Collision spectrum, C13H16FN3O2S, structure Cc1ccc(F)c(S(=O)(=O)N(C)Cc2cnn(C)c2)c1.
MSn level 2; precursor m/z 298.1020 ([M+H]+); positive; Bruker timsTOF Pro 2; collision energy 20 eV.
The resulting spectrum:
[95.0614, 73] [124.0879, 43] [125.0956, 54] [173.0078, 436](C7H6FO2S+) [175.0038, 25] [216.0497, 642](C9H11FNO2S+) [218.0468, 31] [298.1027, 999](C13H17FN3O2S+)
CCS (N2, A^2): 169.9
